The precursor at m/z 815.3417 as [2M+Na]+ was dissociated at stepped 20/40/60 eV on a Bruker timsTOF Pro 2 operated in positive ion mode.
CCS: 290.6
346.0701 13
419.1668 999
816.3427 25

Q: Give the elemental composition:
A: C19H23F3N4O2
